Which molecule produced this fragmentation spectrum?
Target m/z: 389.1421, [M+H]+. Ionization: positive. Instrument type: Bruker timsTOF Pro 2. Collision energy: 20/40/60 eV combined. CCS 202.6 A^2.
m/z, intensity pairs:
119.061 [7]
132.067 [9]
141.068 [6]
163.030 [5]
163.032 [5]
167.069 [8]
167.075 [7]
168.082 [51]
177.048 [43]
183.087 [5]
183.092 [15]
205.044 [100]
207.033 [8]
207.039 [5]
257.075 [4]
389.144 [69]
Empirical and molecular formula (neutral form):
C22H20N4OS
Proposed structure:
Cn1c(SCC(=O)NCc2ccc(-c3ccncc3)cc2)nc2ccccc21
Assigned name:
2-[(1-methyl-1H-1,3-benzodiazol-2-yl)sulfanyl]-N-{[4-(pyridin-4-yl)phenyl]methyl}acetamide
